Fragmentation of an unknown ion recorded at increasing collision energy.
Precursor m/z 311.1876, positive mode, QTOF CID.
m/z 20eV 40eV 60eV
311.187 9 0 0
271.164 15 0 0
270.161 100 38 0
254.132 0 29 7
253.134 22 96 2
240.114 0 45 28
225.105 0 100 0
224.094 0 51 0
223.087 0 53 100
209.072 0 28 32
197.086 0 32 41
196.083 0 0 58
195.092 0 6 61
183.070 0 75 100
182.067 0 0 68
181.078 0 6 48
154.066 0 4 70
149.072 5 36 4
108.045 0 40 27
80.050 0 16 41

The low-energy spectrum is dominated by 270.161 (C16H20N3O+), the high-energy spectrum by 223.087 (C14H11N2O+).
Precursor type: [M+H]+. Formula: C18H22N4O. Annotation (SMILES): CCc1nc(C)ncc1C(=O)N1CCN(CC)c2ccccc21.
